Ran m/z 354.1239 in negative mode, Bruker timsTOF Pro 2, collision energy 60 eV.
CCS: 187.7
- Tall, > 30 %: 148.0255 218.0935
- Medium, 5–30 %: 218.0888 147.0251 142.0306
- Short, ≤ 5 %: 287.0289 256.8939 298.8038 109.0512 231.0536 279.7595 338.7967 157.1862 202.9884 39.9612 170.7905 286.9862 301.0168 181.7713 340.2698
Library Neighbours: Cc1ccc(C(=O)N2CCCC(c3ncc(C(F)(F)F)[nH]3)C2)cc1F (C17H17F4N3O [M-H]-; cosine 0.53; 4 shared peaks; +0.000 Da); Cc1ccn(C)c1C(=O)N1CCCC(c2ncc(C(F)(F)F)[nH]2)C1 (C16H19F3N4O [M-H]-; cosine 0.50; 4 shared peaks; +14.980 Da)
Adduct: [M-H]-
Candidate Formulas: C17H17F4N3O (+1.1 ppm), C9H21F4N5O3S (+3.0 ppm), C14H19ClFN7O (-3.3 ppm), C16H22ClF4NO (-4.0 ppm), C12H20F3N5O2S (+6.2 ppm); 72 CHNOPSFCl formulas within 10 ppm
Formula: C17H17F4N3O
Fragments: 148.0255 C5H3F3N2-, 147.0251 C9H4FO-, 142.0306 C9H4NO-
Groups: amide, benzene ring, piperidine, imidazole, trifluoromethyl, aryl fluoride
Smiles: Cc1cc(F)ccc1C(=O)N1CCCC(c2ncc(C(F)(F)F)[nH]2)C1
Name: 1-(4-fluoro-2-methylbenzoyl)-3-[5-(trifluoromethyl)-1H-imidazol-2-yl]piperidine
